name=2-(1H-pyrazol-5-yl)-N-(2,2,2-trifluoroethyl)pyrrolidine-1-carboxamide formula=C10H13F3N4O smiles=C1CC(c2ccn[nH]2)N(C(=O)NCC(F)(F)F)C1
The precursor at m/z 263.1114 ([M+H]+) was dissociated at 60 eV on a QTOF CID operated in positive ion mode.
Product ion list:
'121.0764': 47 "C7H9N2+"
'119.0605': 13 "C7H7N2+"
'108.0687': 10 "C6H8N2+"
'107.0607': 20 "C6H7N2+"
'106.0530': 9 "C6H6N2+"
'105.0452': 4 "C6H5N2+"
'104.0500': 7 "C7H6N+"
'94.0655': 43 "C6H8N+"
'93.0578': 11
'93.0456': 4
'92.0501': 11
'81.0453': 100 "C4H5N2+"
'80.0501': 33
'79.0421': 5
'78.0340': 3 "C5H4N+"
'77.0393': 20
'69.0454': 5 "C3H5N2+"
'67.0548': 4
Ion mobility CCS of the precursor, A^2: 152.1
